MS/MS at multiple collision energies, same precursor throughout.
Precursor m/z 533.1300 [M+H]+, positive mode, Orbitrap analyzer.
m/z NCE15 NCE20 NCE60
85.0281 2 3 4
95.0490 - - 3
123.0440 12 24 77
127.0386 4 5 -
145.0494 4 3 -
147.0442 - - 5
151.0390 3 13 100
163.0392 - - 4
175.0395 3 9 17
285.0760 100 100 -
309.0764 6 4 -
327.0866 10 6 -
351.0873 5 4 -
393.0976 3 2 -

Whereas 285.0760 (C16H13O5+) is the most intense fragment under gentle conditions, 151.0390 (C8H7O3+) prevails under harsh ones.
1. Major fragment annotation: 285.0760 C16H13O5+; 175.0395 C10H7O3+; 151.0390 C8H7O3+; 123.0440 C7H7O2+
2. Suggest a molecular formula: C25H24O13
3. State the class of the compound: Phenylpropanoids and polyketides > Isoflavonoids > Furanoisoflavonoids
4. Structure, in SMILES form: O=C(O)CC(=O)OCC1OC(Oc2ccc3c(c2)OCC2c4cc5c(cc4OC32)OCO5)C(O)C(O)C1O
5. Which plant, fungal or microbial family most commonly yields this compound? Fabaceae
